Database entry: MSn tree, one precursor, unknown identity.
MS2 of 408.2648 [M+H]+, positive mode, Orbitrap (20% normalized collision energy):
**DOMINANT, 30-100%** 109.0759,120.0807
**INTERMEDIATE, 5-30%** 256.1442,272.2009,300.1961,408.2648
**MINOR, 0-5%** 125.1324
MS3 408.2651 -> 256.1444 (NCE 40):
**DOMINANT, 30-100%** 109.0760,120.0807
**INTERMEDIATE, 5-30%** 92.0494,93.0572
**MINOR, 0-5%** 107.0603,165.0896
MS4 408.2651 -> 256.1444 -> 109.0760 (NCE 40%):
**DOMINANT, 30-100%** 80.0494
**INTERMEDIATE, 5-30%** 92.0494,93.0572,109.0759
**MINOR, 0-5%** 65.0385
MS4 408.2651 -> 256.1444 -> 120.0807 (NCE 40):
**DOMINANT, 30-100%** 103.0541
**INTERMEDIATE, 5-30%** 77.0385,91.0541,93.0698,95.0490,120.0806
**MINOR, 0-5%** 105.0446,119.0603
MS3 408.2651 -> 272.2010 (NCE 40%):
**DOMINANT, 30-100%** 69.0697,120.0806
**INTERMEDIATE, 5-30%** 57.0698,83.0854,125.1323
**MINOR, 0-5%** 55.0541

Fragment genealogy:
C25H34N3O2+ -(C10H16O)-> C15H18N3O+ -(C9H9NO)-> C6H9N2+
C25H34N3O2+ -(C10H16O)-> C15H18N3O+ -(C7H8N2O)-> C8H10N+
C25H34N3O2+ -(C7H8N2O)-> C18H26NO+
Determine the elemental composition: C25H33N3O2. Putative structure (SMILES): CC(C)C1CCC(C(=O)NC(Cc2ccccc2)C(=O)NCc2cccnc2)CC1.
